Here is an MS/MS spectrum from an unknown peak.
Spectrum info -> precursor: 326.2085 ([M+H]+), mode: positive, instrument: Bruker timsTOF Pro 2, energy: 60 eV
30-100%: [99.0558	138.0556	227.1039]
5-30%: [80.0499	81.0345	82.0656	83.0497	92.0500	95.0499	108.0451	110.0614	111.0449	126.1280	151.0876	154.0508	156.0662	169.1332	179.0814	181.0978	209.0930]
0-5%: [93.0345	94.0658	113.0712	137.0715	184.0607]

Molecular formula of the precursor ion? C16H28N3O4+
Provide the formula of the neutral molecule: C16H27N3O4
Groups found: carboxylic acid; tertiary amine; urea; pyrrolidine
SMILES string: CC1(C)CCN(CCNC(=O)N2CC3COCC3(C(=O)O)C2)C1
